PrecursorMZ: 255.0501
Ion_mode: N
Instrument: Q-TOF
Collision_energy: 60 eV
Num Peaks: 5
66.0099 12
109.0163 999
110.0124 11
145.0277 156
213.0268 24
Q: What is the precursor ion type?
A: [M-H]-
Q: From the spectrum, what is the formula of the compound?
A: C10H7F3N4O
Q: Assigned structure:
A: c1ccc(C(=O)Nc2nnc[nH]2)cc1C(F)(F)F
Q: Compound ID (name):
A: N-(4H-1,2,4-triazol-3-yl)-3-(trifluoromethyl)benzamide
